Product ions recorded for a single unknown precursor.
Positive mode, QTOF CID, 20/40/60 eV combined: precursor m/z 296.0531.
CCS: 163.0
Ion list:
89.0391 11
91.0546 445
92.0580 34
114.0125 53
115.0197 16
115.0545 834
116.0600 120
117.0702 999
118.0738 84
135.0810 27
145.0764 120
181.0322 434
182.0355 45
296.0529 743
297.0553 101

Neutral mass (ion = [M+H]+): 296.0531 - 1.0073 = 295.0458 Da.
Taking C12H13N3O2S2 from the 57 candidates at 10 ppm (+3.1 ppm error, RDBE 8).
Breaking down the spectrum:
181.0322 C9H9O2S+, loss of C3H5N3S
117.0702 C9H9+, loss of C3H5N3O2S2
115.0545 C9H7+, loss of C3H7N3O2S2
114.0125 C3H4N3S+, loss of C9H10O2S
91.0546 C7H7+, loss of C5H7N3O2S2; benzyl/tropylium
Structure: c12ccc(S(=O)(=O)N(C)c3nncs3)cc1CCC2 (C12H13N3O2S2).
